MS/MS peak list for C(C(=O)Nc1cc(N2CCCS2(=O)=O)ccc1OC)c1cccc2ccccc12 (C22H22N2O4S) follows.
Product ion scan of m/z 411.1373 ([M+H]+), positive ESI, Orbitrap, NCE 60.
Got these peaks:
'141.069' '100' | '228.056' '12' [C9H12N2O3S+] | '136.063' '9' [C7H8N2O+] | '151.086' '8' [C8H11N2O+] | '243.080' '8' [C10H15N2O3S+] | '177.102' '5' [C10H13N2O+] | '146.083' '3' [C9H10N2+] | '115.054' '2'
